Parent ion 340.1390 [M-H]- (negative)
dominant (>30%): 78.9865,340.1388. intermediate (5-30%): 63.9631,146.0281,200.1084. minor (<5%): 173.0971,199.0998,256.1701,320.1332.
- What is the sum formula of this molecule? C17H24FNO3S
- Fragment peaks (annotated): 200.1084 C13H14NO-; 146.0281 C5H8NO2S-; 78.9865 CH3O2S-; 63.9631 O2S-
- Annotated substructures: amide, sulfone, benzene ring, aryl fluoride
- Proposed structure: CC(CS(C)(=O)=O)C(=O)NC(c1ccccc1F)C1CCCC1
- MS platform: Bruker timsTOF Pro 2
- Collision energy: 20 eV
- CCS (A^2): 179.0
